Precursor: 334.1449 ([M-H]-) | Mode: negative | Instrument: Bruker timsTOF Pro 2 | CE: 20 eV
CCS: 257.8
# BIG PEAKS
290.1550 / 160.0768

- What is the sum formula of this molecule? C21H21NO3
- Fragment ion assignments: 290.1550 C20H20NO-, 160.0768 C10H10NO-
- Candidate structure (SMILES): O=C(c1ccc2c(c1)CCC2)N1CCC(C(=O)O)(c2ccccc2)C1
